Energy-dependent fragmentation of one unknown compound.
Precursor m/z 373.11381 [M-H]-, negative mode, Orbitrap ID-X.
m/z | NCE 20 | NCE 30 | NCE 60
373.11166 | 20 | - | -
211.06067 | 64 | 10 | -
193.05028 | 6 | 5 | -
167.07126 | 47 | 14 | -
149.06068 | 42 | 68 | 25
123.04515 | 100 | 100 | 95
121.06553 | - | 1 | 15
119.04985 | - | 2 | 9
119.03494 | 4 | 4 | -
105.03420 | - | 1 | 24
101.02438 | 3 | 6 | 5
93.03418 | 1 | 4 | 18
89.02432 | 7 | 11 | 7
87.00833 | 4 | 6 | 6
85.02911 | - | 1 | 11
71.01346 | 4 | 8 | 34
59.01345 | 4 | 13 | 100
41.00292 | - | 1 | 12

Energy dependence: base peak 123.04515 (C7H7O2-) at low CE -> 59.01345 (C2H3O2-) at high CE.
- Which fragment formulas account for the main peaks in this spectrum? 211.06067 C10H11O5-; 167.07126 C9H11O3-; 149.06068 C9H9O2-; 123.04515 C7H7O2-; 121.06553 C8H9O-; 105.03420 C7H5O-; 93.03418 C6H5O-; 89.02432 C3H5O3-
- Composition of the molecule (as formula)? C16H22O10
- Is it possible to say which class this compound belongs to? Lipids and lipid-like molecules > Prenol lipids > Terpene glycosides
- In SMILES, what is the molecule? O=C(O)C1=COC(OC2OC(CO)C(O)C(O)C2O)C2C(CO)=CCC12
- What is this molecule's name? Geniposidic acid
- Taxa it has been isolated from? Eucommia ulmoides, Gardenia jasminoides and others
